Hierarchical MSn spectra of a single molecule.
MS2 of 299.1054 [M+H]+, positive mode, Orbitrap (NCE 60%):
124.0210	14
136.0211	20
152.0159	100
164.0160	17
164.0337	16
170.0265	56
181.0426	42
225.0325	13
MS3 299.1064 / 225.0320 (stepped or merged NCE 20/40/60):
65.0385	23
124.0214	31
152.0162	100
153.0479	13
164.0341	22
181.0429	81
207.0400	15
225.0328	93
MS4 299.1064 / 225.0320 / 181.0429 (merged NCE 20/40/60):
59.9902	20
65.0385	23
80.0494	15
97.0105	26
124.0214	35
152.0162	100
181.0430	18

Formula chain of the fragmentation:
C13H19N2O4S+, minus C4H10O gives C9H9N2O3S+, minus CO2 gives C8H9N2OS+
FORMULA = C13H18N2O4S
CLASS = Thiophenes
SMILES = C(C)OC(=O)N1CCc2c(sc(N)c2C(=O)OCC)C1
